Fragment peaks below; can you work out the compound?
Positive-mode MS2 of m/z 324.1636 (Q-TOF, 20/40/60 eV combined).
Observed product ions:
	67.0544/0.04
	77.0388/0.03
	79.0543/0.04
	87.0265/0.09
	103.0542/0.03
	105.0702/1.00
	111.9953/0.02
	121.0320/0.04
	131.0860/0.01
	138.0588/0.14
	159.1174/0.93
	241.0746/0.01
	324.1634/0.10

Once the [M+H]+ adduct is accounted for, M = 324.1636 - 1.0073 = 323.1563 Da.
Formula: C17H25NO3S, +2.5 ppm, RDBE 6 (one of 26 candidates at 10 ppm).
Which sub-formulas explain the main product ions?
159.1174 C12H15+, loss of C5H11NO3S
138.0588 C4H12NO2S+, loss of C13H14O
105.0702 C8H9+, loss of C9H17NO3S
87.0265 C4H7S+, loss of C13H19NO3
79.0543 C6H7+, loss of C11H19NO3S
Q: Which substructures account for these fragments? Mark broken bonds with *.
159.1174 *C1(c2cccc(C)c2)CCCC1
138.0588 *NCCCS(C)(=O)=O
79.0543 *c1cccc(*)c1
The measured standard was N-(3-methanesulfonylpropyl)-1-(3-methylphenyl)cyclopentane-1-carboxamide (C17H25NO3S), SMILES Cc1cccc(C2(C(=O)NCCCS(C)(=O)=O)CCCC2)c1.
